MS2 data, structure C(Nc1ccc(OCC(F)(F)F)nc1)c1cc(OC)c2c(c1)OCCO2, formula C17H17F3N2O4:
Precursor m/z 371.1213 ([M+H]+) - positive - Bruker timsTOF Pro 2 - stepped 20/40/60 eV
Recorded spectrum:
77.039 / 65
91.055 / 29
120.021 / 37
151.076 / 36
153.055 / 55
161.060 / 29
179.071 / 999
371.123 / 717
Ion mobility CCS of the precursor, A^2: 188.0
